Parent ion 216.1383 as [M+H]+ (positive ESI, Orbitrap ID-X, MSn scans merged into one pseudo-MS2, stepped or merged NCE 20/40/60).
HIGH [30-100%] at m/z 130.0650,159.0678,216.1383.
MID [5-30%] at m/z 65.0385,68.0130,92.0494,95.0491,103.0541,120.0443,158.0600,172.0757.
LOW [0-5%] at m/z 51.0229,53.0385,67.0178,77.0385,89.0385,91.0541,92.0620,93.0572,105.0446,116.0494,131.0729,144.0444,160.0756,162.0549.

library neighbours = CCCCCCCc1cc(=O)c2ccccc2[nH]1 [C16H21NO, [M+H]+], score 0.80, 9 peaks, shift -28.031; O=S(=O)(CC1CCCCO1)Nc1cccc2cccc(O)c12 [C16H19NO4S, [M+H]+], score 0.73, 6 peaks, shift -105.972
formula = C14H17NO
diagnostic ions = 77.0385 = phenyl
class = Organoheterocyclic compounds / Quinolines and derivatives
name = 2-Pentyl-1H-quinolin-4-one
smiles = CCCCCc1cc(=O)c2ccccc2[nH]1
